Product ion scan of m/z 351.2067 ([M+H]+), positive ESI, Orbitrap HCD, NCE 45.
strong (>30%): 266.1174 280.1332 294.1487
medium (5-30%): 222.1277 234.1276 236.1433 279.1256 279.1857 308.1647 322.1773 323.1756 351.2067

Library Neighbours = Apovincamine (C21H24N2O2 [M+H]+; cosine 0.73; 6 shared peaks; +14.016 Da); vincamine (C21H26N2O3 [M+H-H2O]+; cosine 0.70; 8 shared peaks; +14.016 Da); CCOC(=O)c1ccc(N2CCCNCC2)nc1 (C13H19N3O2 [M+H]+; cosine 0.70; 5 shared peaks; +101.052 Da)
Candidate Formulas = C22H26N2O2 (0.0 ppm), C14H30N4O4S (+1.8 ppm), C17H27ClN6 (+2.4 ppm), C19H27FN2O3 (-3.3 ppm); 16 CHNOPSFCl formulas within 5 ppm
Formula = C22H26N2O2
Precursor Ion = C22H27N2O2+
Fragments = 308.1647 C20H22NO2+; 294.1487 C19H20NO2+; 280.1332 C18H18NO2+; 266.1174 C17H16NO2+; 236.1433 C17H18N+
Groups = ester; tertiary amine; benzene ring; indole; piperidine
Name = vinpocetine
Smiles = CCOC(=O)C1=CC2(CC)CCCN3CCc4c(n1c1ccccc41)C32
Reported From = Catharanthus roseus
